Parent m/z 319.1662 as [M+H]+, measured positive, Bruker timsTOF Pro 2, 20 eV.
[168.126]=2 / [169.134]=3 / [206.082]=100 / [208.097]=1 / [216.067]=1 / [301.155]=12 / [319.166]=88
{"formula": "C17H22N2O4", "neutral_losses": "H2O (water) to 301.155", "groups": "carboxylic acid, amide, tertiary amine, benzene ring, piperidine", "smiles": "O=C(O)c1cccc2c1OCCN(CC(=O)N1CCCCC1)C2"}
